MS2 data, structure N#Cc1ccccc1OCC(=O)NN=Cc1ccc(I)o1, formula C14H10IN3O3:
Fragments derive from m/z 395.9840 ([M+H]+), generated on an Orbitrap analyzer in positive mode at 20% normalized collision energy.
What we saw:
137.035 100
202.061 66
395.984 55
118.052 46
248.952 41
276.947 33
177.066 30
133.052 30
147.055 24
219.925 22
121.028 19
150.055 18
83.036 17
269.079 17
236.952 16
120.044 13
